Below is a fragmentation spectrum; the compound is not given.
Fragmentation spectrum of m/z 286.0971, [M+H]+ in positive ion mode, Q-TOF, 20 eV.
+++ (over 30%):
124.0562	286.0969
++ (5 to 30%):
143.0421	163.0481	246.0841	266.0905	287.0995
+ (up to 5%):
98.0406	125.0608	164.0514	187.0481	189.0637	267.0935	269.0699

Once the [M+H]+ adduct is accounted for, M = 286.0971 - 1.0073 = 285.0898 Da.
Filtering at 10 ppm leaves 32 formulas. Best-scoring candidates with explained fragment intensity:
C8H9F2N9O 0.0 ppm, 63%
C10H12F5N3O -0.8 ppm, 63%
C13H11F4N3 +3.2 ppm, 81%
C11H8FN9 +4.0 ppm, 75%
C10H15F4N3S -8.6 ppm, 63%
m/z 143.0421 fits C6H5F2N2+ from C13H11F4N3 but has no sub-formula in C11H8FN9.
Top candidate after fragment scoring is C13H11F4N3 at +3.2 ppm with RDBE 8.
Interpreting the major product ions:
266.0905 C13H11F3N3+, loss of hydrogen fluoride (FH)
246.0841 C13H10F2N3+, loss of F2H2
187.0481 C8H6F3N2+, loss of C5H6FN
163.0481 C6H6F3N2+, loss of C7H6FN
143.0421 C6H5F2N2+, loss of C7H7F2N
124.0562 C7H7FN+, loss of C6H5F3N2
Fragments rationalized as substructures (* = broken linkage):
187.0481 *C(C)Nc1ccc(C(F)(F)F)cn1
163.0481 *Nc1ccc(C(F)(F)F)cn1
124.0562 *C(C)c1cncc(F)c1
Solution: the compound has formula C13H11F4N3 and SMILES CC(Nc1ccc(C(F)(F)F)cn1)c1cncc(F)c1.
